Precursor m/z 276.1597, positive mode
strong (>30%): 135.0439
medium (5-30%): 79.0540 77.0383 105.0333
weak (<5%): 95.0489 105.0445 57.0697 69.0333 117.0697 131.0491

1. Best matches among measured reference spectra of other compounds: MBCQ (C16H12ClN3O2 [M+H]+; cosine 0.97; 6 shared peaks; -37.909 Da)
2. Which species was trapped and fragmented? [M+H]+
3. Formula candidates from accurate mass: C16H21NO3 (+1.0 ppm), C14H23F2NS (+1.8 ppm), C10H22N5O2P (+4.8 ppm); 6 CHNOPSFCl formulas within 5 ppm
4. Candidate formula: C16H21NO3
5. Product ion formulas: 135.0439 C8H7O2+; 105.0333 C7H5O+; 95.0489 C6H7O+; 79.0540 C6H7+; 77.0383 C6H5+
6. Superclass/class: Organoheterocyclic compounds > Benzodioxoles
7. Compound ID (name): (4E)-N-Isobutyl-5-(1,3-benzodioxol-5-yl)-4-pentenamide
8. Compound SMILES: CC(C)CNC(=O)CCC=Cc1ccc2c(c1)OCO2
9. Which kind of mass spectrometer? Orbitrap ID-X
10. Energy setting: NCE 60
